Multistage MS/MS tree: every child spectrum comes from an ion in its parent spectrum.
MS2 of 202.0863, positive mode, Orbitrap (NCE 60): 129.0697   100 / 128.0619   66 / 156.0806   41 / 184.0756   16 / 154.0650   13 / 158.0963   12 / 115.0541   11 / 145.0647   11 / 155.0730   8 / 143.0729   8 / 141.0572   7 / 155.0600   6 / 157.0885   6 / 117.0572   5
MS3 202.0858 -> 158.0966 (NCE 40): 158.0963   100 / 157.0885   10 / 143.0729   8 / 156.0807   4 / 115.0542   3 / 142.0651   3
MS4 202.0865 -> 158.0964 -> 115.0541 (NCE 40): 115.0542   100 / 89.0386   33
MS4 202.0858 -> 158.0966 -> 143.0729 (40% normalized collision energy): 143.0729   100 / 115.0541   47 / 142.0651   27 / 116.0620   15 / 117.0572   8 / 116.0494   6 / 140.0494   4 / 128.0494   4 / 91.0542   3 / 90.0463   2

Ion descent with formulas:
C12H12NO2+ -(CO2)-> C11H12N+ -(C2H5N)-> C9H7+
C12H12NO2+ -(CO2)-> C11H12N+ -(CH3)-> C10H9N+
Adduct: [M+H]+
Formula: C12H11NO2
Smiles: c1cccc2nc(C)c(C(=O)O)c(C)c12
